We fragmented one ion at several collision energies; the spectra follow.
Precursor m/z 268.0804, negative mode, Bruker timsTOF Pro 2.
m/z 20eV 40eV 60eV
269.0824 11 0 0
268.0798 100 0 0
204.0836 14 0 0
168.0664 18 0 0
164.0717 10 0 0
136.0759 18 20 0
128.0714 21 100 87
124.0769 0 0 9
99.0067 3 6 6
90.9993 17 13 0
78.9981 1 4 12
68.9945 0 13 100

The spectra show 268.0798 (C10H13F3NO4-) as the strongest signal at low energy, with 68.9945 (CF3-) taking its place at high energy.
- Adduct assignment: [M-H]-
- Annotate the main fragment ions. 204.0836 C9H12F2NO2-; 168.0664 C8H10NO3-; 164.0717 C9H10NO2-; 136.0759 C8H10NO-; 128.0714 C6H10NO2-; 68.9945 CF3-
- What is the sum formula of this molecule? C10H14F3NO4
- Identity: (2R)-1-[2-(2,2,2-trifluoroethoxy)acetyl]piperidine-2-carboxylic acid
- Propose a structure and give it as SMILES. O=C(O)C1CCCCN1C(=O)COCC(F)(F)F
